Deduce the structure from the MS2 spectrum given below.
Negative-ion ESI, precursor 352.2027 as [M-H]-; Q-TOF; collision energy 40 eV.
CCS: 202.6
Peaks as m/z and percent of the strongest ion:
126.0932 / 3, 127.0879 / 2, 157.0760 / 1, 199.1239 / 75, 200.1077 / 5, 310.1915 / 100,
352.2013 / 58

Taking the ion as [M-H]-, the neutral mass is 352.2027 + 1.0073 = 353.2100 Da.
Mass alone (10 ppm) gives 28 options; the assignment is C21H27N3O2, error -1.0 ppm, RDBE 10.
With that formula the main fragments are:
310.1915 C19H24N3O-, loss of ketene (C2H2O)
199.1239 C13H15N2-, loss of C8H11NO2
126.0932 C7H12NO-, loss of C14H14N2O
Bond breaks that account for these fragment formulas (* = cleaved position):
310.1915 *N1CCC(C(=O)Nc2c(C(C)C)c(C)nc3ccccc23)CC1
199.1239 *Nc1c(C(C)C)c(C)nc2ccccc12
126.0932 *C1CCN(C(C)=O)CC1
It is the C21H27N3O2 compound drawn as CC(=O)N1CCC(C(=O)Nc2c(C(C)C)c(C)nc3ccccc23)CC1.
